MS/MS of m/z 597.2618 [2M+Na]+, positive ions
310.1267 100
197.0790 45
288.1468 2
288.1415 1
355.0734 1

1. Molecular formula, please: C13H21NO6
2. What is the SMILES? CC(OCC1CCCO1)C(=O)N1CCOCC1C(=O)O
3. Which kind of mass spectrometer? Bruker timsTOF Pro 2
4. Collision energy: 40 eV
5. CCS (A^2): 225.0
